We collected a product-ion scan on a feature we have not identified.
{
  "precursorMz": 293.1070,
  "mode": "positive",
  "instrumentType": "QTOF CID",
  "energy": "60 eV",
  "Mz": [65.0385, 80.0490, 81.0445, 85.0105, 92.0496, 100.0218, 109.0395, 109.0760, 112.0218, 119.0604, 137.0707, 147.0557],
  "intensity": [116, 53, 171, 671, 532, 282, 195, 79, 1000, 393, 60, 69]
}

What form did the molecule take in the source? [M+H]+. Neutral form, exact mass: 292.0994. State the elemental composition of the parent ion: C13H17N4O2S+. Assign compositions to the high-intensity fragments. 147.0557 C8H7N2O+; 119.0604 C7H7N2+; 112.0218 C5H6NS+; 109.0760 C6H9N2+; 109.0395 C5H5N2O+; 100.0218 C4H6NS+; 92.0496 C6H6N+; 81.0445 C4H5N2+. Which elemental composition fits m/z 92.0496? C6H6N+. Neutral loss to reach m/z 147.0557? C5H10N2OS. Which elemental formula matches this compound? C13H16N4O2S. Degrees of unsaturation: 8. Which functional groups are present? amide, pyrazole, thiazole. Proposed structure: Cc1ncsc1CNC(=O)c1c[nH]nc1C1CCOC1.
